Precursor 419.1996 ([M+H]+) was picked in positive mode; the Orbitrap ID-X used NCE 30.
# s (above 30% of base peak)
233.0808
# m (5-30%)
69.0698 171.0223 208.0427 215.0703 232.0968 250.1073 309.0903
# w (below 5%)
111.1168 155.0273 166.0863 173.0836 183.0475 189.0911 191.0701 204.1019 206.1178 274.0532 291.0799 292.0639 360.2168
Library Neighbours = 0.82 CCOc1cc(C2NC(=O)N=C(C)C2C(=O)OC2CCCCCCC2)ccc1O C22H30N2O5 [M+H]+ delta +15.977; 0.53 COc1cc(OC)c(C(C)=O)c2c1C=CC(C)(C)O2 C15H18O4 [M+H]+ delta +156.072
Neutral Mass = 418.1926
Formula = C22H30N2O4S
Fragments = 309.0903 C14H17N2O4S+; 250.1073 C13H16NO4+; 233.0808 C13H13O4+; 232.0968 C13H14NO3+; 215.0703 C13H11O3+; 208.0427 C10H10NO2S+; 171.0223 C6H7N2O2S+; 69.0698 C5H9+
Groups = ester, methoxy, benzene ring
Name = 3,4-dimethylcyclohexyl 4-(2,5-dimethoxyphenyl)-6-methyl-2-thioxo-1,2,3,4-tetrahydropyrimidine-5-carboxylate
Smiles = COc1ccc(OC)c(C2NC(=S)NC(C)=C2C(=O)OC2CCC(C)C(C)C2)c1
